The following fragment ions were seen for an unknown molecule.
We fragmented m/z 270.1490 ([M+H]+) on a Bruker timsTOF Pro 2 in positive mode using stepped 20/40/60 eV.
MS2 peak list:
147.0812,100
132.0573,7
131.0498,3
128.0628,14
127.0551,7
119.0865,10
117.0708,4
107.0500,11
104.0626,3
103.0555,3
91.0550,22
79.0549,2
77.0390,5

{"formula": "C17H19NO2", "smiles": "OCc1cccc(NCCc2ccc3c(c2)CCO3)c1"}
